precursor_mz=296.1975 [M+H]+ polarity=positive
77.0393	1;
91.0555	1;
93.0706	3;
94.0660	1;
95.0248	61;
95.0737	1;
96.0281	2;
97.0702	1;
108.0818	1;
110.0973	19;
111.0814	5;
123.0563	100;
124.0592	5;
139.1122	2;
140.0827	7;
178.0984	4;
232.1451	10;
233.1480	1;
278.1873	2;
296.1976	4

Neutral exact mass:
295.1896
Molecular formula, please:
C15H25N3O3
How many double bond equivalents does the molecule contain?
5
functional_groups:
amide, alcohol, pyrazole
Top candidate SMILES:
CCOC1CC(O)(CNC(=O)c2cnn(CC)c2)C1(C)C
Instrument:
Bruker timsTOF Pro 2
CE:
stepped 20/40/60 eV
Collision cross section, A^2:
173.6
